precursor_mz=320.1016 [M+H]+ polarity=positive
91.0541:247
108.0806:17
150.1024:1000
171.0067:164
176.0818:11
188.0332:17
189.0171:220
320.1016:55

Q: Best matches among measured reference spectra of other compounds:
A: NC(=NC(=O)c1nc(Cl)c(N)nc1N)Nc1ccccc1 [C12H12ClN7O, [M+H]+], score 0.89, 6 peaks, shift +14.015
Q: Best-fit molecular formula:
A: C13H14ClN7O
Q: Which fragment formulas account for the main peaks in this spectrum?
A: 171.0067 C5H4ClN4O+; 150.1024 C8H12N3+; 91.0541 C7H7+
Q: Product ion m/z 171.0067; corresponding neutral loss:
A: C8H11N3
Q: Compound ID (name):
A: Benzamil
Q: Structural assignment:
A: NC(=NCc1ccccc1)NC(=O)c1nc(Cl)c(N)nc1N
Q: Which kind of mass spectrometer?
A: Orbitrap ID-X
Q: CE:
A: NCE 30%
